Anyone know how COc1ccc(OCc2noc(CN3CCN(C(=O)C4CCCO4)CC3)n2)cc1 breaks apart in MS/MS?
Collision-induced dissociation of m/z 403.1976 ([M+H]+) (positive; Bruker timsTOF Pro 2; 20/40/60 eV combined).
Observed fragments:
403.197 5 "C20H27N4O5+"
197.129 100 "C10H17N2O2+"
169.134 4 "C9H17N2O+"
142.087 2 "C7H12NO2+"
99.092 16 "C5H11N2+"
71.049 11 "C4H7O+"
CCS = 183.6
